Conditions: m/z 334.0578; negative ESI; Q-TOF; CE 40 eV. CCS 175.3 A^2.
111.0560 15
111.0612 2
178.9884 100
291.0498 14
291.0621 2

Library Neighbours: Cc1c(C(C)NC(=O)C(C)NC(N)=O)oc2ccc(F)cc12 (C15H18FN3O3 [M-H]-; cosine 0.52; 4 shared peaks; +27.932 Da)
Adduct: [M-H]-
Candidate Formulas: C13H13ClF3N3O2 (+0.7 ppm), C10H14ClF4N3O3 (-2.7 ppm), C13H10FN5O5 (-4.5 ppm); 83 CHNOPSFCl formulas within 10 ppm
Formula: C13H13ClF3N3O2
Fragments: 291.0498 C12H11ClF3N2O-, 178.9884 C7H3ClF3-, 111.0560 C5H7N2O-
Neutral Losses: CHNO (isocyanic acid) to 291.0498
Smiles: NC(=O)N1CCC(NC(=O)c2cc(Cl)cc(C(F)(F)F)c2)C1
